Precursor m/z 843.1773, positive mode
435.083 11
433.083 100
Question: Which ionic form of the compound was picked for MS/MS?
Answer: [2M+Na]+
Question: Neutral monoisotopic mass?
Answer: 410.0936
Question: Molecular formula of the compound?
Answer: C21H18N2O5S
Question: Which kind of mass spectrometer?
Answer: Bruker timsTOF Pro 2
Question: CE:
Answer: 40 eV
Question: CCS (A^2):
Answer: 276.4
